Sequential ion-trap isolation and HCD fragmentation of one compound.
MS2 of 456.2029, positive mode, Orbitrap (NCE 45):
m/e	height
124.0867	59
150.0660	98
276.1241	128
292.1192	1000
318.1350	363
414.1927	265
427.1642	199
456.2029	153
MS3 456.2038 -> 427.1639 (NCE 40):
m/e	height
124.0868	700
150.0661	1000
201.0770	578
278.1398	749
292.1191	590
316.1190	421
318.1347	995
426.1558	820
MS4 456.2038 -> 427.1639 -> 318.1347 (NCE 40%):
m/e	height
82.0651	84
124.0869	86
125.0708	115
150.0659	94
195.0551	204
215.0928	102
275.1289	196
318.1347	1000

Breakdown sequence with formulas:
C26H26N5O3+ -(C2H5)-> C24H21N5O3+ -(C6H5O2)-> C18H16N5O+
{"adduct": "[M+H]+", "formula": "C26H25N5O3", "smiles": "CCOc1cc(C2CC(=O)Nc3c2c(-c2ccccc2)nn3-c2nc(C)cc(C)n2)ccc1O"}
